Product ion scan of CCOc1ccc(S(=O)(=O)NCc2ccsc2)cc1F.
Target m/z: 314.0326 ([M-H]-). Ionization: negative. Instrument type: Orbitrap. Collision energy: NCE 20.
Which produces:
314.0330  100% [C13H13FNO3S2-];
284.9939  3% [C11H8FNO3S2-];
203.0182  4% [C8H8FO3S-];
173.9687  8% [C5H4NO2S2-];
64.9699  4% [HO2S-]
